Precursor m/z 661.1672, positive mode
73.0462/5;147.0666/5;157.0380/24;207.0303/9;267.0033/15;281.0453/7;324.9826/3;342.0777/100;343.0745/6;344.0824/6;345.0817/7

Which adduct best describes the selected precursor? [2M+Na]+. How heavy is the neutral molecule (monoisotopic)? 319.0888. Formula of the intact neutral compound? C16H15ClFN3O. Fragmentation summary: 281.0453 C14H11ClN2NaO+. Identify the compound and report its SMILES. O=C(NCc1ccccn1)N1CCc2c(Cl)cc(F)cc2C1. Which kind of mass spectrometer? Bruker timsTOF Pro 2. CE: 60 eV. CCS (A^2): 237.4.
